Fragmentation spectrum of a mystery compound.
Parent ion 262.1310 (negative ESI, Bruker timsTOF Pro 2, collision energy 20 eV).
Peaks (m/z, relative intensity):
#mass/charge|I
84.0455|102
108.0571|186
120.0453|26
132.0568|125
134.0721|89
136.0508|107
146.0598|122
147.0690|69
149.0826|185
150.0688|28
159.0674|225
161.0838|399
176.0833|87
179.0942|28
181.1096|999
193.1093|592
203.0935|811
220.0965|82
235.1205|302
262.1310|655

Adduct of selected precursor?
[M-H]-
State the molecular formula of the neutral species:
C12H17N5O2
Which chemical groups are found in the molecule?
methoxy; tertiary amine; pyrrolidine
Suggested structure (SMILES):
COC1CC(c2nc(C)n[nH]2)N(Cc2ccno2)C1
